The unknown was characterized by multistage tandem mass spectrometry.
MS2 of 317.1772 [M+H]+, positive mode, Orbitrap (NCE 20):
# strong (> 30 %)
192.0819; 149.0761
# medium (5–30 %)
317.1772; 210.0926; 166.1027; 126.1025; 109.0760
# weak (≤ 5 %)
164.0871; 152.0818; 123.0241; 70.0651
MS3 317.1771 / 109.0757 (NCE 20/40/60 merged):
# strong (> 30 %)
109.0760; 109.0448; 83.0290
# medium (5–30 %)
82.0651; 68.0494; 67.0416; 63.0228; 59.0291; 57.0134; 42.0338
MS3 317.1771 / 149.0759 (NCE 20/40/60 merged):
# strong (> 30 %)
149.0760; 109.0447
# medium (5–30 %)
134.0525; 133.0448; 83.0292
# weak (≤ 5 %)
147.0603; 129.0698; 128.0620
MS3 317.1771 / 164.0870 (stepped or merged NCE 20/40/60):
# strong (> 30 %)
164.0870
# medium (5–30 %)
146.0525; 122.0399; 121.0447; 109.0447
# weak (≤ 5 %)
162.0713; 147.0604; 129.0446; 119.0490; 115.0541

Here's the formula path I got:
C17H22FN4O+, minus C11H13FN2O gives C6H9N2+
C17H22FN4O+, minus C7H12N4O gives C10H10F+
C17H22FN4O+, minus C7H11N3O gives C10H11FN+
Formula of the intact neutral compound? C17H21FN4O. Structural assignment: Cn1cc(CCNC(=O)N2CCCC2c2ccc(F)cc2)cn1.
